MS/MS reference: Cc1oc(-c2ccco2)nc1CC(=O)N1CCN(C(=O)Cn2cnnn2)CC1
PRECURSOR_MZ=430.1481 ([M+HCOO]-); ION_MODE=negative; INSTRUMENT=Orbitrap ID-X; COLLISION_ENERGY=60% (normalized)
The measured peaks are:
# Major (>30%)
44.998; 162.055 [C9H8NO2-]
# Moderate (5-30%)
41.998 [CNO-]; 67.018 [C4H3O-]; 109.029 [C6H5O2-]; 134.024 [C7H4NO2-]; 134.061 [C8H8NO-]; 160.040 [C9H6NO2-]
